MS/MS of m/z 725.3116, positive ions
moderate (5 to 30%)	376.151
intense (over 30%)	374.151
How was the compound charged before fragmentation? [2M+Na]+. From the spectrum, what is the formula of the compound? C17H25N3O3S. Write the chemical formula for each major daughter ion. 374.151 C17H25N3NaO3S+. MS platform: Bruker timsTOF Pro 2. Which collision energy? 40 eV. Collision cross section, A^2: 262.0.
